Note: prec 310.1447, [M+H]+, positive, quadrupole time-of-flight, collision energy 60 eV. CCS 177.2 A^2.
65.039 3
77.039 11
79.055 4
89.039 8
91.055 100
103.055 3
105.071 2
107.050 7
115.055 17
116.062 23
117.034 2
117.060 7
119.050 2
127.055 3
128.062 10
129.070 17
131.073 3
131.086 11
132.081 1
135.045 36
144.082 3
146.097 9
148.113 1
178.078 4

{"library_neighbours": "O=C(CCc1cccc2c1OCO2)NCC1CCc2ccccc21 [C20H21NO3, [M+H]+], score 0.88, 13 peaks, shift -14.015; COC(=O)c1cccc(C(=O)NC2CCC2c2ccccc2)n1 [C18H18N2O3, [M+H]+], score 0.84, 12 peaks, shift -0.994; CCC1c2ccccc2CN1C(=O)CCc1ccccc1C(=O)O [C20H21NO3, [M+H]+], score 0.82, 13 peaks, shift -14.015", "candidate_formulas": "C12H25ClN3O2P (+0.4 ppm), C19H19NO3 (+3.0 ppm), C9H17F2N7O3 (+4.3 ppm), C17H16FN5 (-5.0 ppm); 30 CHNOPSFCl formulas within 10 ppm", "formula": "C19H19NO3", "precursor_ion": "C19H20NO3+", "fragments": "135.045 C8H7O2+, 131.086 C10H11+, 129.070 C10H9+, 128.062 C10H8+, 116.062 C9H8+, 115.055 C9H7+, 91.055 C7H7+, 77.039 C6H5+", "groups": "carboxylic acid; amide; benzene ring", "smiles": "CC1Cc2ccccc2CN1C(=O)Cc1cccc(C(=O)O)c1"}
